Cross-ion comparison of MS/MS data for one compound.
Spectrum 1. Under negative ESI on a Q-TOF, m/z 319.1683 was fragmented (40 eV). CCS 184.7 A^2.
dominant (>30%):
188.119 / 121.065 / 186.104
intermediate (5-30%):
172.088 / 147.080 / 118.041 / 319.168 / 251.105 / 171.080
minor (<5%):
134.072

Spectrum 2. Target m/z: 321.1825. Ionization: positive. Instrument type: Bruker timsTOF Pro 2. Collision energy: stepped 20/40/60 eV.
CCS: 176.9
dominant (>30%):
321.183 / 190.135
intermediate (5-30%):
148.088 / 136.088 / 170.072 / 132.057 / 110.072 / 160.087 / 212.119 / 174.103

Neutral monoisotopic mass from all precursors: 320.1756 from 319.1683 as [M-H]-; 320.1752 from 321.1825 as [M+H]+.
- Give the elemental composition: C18H20N6
- Assigned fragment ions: from the [M-H]- precursor, 188.119 C11H14N3-; 186.104 C11H12N3-; 172.088 C10H10N3-; 147.080 C8H9N3-; 121.065 C6H7N3-
- Annotated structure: N#Cc1ccncc1N1CC(c2nc(C3CC3)n[nH]2)C(C2CC2)C1
